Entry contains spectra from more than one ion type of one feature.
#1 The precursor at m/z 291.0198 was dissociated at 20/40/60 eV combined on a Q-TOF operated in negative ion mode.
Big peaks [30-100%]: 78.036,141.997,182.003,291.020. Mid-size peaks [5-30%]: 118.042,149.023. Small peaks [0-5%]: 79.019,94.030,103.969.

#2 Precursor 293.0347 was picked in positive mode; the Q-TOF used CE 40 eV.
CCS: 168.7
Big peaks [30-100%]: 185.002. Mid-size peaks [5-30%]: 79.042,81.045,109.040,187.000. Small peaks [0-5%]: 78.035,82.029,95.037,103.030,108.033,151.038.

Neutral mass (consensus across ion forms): 292.0271 from 291.0198 as [M-H]-; 292.0274 from 293.0347 as [M+H]+
So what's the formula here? C11H8N4O4S
Main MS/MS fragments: from the [M+H]+ precursor, 109.040 C5H5N2O+, 79.042 C5H5N+
Give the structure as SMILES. c1ncccc1S(=O)(=O)Nc1nnc(-c2ccco2)o1
